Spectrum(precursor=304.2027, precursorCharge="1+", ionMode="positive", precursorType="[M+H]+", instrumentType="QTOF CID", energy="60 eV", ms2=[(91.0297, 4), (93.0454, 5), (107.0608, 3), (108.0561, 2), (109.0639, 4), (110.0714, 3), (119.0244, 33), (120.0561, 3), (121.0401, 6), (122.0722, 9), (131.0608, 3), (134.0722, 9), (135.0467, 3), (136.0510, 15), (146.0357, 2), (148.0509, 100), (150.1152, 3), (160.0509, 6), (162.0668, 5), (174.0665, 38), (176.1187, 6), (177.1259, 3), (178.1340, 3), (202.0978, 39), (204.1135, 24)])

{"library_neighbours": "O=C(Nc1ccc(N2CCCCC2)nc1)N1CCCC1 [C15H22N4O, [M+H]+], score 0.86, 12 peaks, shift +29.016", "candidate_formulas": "C17H25N3O2 (+2.5 ppm), C16H30ClNO2 (-3.6 ppm), C12H26ClN7 (+5.3 ppm), C12H25F4N3O (+6.8 ppm); 10 CHNOPSFCl formulas within 10 ppm", "formula": "C17H25N3O2", "fragments": "204.1135 C11H14N3O+; 202.0978 C11H12N3O+; 174.0665 C9H8N3O+; 148.0509 C7H6N3O+; 119.0244 C6H3N2O+", "smiles": "c1(NC(=O)C2CCOC2CC)ccc(N2CCCCC2)nc1"}
